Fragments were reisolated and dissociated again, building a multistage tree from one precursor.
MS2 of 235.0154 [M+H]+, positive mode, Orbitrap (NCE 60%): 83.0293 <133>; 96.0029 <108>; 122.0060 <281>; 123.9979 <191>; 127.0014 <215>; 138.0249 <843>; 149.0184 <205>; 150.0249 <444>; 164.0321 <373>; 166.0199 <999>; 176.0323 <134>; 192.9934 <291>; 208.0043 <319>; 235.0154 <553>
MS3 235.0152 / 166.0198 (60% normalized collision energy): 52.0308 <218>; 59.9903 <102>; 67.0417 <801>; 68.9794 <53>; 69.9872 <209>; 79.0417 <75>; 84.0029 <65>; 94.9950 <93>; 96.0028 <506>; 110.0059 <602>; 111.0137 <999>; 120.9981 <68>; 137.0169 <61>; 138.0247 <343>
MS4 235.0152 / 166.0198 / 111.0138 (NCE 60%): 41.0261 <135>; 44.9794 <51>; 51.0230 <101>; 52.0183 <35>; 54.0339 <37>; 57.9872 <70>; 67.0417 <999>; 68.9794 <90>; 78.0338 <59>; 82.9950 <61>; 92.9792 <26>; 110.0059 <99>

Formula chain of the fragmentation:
C8H6F3N2OS+, minus CF3 gives C7H6N2OS+, minus C2HNO gives C5H5NS+
{"formula": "C8H5F3N2OS", "smiles": "c12cc(OC(F)(F)F)ccc1nc(N)s2", "name": "riluzole"}
